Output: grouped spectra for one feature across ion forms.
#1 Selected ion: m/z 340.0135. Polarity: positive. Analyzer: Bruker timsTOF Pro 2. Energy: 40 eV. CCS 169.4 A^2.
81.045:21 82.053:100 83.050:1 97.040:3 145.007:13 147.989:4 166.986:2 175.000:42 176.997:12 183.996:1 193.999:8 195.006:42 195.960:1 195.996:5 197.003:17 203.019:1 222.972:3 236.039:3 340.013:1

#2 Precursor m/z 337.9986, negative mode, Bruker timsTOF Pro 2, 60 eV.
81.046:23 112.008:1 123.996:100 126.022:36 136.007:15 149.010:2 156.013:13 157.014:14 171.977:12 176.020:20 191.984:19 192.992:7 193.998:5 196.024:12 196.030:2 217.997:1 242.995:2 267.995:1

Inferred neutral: 339.0062 from 340.0135 as [M+H]+; 339.0059 from 337.9986 as [M-H]-
Provide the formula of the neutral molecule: C11H9ClF3N3O2S
Peak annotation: from the [M+H]+ precursor, 145.007 C4H5N2O2S+, 82.053 C4H6N2+, 81.045 C4H5N2+
Enter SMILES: Cn1cc(S(=O)(=O)Nc2ccc(Cl)cc2C(F)(F)F)cn1
What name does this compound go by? N-[4-chloro-2-(trifluoromethyl)phenyl]-1-methyl-1H-pyrazole-4-sulfonamide
